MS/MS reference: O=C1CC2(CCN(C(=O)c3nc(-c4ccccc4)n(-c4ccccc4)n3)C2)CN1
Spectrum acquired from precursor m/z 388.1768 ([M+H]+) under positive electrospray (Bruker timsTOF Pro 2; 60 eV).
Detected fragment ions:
S (>30%) | 77.0392 / 117.0456 / 248.0829
M (5-30%) | 89.0391 / 90.0343 / 129.0453 / 145.0402
W (<5%) | 105.0458 / 180.0816 / 220.0843 / 266.0939
CCS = 200.1
